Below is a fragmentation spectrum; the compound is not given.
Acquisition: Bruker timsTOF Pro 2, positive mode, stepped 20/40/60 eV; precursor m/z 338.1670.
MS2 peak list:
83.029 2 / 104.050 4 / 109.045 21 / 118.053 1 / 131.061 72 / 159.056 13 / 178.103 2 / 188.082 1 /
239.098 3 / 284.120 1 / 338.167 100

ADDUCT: [M+H]+
FORMULA: C20H20FN3O
GROUPS: amide, benzene ring, pyridine, aryl fluoride
SMILES: O=C(Cc1c[nH]c2ncccc12)N(Cc1ccc(F)cc1)CC1CC1
